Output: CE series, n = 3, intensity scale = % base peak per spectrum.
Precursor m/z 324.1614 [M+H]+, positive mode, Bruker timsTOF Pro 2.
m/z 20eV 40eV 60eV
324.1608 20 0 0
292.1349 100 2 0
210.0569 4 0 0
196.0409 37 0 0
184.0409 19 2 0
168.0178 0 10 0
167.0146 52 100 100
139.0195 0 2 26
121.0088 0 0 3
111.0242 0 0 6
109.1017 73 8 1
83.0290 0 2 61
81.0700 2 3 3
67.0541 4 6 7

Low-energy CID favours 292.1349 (C16H19FNO3+), whereas high-energy CID favours 167.0146 (C8H4FO3+).
1. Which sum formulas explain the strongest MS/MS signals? 292.1349 C16H19FNO3+; 196.0409 C9H7FNO3+; 184.0409 C8H7FNO3+; 167.0146 C8H4FO3+; 139.0195 C7H4FO2+; 109.1017 C8H13+
2. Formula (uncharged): C17H22FNO4
3. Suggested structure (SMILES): CCCC1(COC)CCCN1C(=O)c1ccc(C(=O)O)cc1F
